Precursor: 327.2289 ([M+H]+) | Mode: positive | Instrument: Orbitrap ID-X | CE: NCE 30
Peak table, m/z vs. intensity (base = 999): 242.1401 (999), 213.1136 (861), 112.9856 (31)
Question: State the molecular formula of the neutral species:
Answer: C18H26N6
Question: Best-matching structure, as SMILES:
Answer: CCCCN1CN=C(Nc2nc(C)c3cc(CC)ccc3n2)NC1
Question: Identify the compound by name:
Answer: N-(5-butyl-1,4,5,6-tetrahydro-1,3,5-triazin-2-yl)-6-ethyl-4-methylquinazolin-2-amine
